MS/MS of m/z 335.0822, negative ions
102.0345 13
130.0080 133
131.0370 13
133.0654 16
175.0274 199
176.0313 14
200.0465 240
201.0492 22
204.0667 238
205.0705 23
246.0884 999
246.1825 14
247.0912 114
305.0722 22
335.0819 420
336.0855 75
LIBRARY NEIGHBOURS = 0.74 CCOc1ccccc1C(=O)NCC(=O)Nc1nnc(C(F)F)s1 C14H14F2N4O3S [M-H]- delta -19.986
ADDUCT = [M-H]-
FORMULA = C14H16N4O4S
FRAGMENTS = 204.0667 C11H10NO3-; 130.0080 C3H4N3OS-
SMILES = CCOc1ccccc1C(=O)NCC(=O)Nc1nnc(CO)s1
INSTRUMENT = Bruker timsTOF Pro 2
COLLISION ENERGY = 20/40/60 eV combined
CCS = 177.4
